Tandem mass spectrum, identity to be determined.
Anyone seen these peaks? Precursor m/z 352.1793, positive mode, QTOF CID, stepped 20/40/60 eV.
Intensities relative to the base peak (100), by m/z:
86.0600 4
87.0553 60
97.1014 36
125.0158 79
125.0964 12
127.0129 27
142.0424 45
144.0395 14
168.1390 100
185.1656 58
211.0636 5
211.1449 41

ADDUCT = [M+H]+
NEUTRAL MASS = 351.1714
FRAGMENTS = 185.1656 C10H21N2O+; 168.1390 C10H18NO+; 142.0424 C7H9ClN+; 125.0158 C7H6Cl+; 87.0553 C3H7N2O+
FORMULA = C18H26ClN3O2
SMILES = c1(CNC(=O)NCCNC(=O)CC2CCCCC2)ccccc1Cl
